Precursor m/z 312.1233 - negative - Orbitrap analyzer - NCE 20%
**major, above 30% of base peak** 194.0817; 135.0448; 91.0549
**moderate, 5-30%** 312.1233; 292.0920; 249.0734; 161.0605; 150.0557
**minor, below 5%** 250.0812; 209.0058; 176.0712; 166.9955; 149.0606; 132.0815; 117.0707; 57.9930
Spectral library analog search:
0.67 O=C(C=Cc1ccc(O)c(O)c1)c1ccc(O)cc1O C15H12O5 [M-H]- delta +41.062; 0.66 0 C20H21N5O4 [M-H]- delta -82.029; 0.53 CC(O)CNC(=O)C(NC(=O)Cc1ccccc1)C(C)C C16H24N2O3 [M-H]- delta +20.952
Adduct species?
[M-H]-
What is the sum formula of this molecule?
C18H19NO4
Likely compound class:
Phenylpropanoids and polyketides > Phenylpropanoic acids
Structure, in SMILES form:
c1ccccc1CC(CN(O)C(=O)Cc1ccccc1)C(=O)O
Putative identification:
CPA inhibitor
